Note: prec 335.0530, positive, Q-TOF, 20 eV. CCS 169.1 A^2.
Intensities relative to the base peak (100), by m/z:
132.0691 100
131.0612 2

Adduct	[M+H]+
Formula	C15H14N2O3S2
Smiles	CS(=O)(=O)c1ccc(S(=O)Cc2cn3ccccc3n2)cc1
